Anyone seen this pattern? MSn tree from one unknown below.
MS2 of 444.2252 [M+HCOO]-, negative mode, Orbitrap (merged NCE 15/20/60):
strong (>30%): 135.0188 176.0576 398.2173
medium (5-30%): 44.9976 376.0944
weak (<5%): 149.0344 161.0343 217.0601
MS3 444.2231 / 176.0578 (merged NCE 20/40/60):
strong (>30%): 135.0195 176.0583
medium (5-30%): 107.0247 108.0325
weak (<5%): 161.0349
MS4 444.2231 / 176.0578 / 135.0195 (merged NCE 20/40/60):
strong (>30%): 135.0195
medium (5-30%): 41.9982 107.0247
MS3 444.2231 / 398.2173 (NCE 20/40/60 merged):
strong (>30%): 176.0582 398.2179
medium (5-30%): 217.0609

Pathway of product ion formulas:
C22H30N5O5-, minus CH2O2 gives C21H28N5O3-
- Formula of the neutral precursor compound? C21H29N5O3
- Record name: N-[6-({METHYL[3-(1,3,5-TRIMETHYL-1H-PYRAZOL-4-YL)PROPYL]CARBAMOYL}METHOXY)PYRIDIN-3-YL]CYCLOPROPANECARBOXAMIDE
- Write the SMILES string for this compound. Cc1nn(C)c(C)c1CCCN(C)C(=O)COc1ccc(NC(=O)C2CC2)cn1
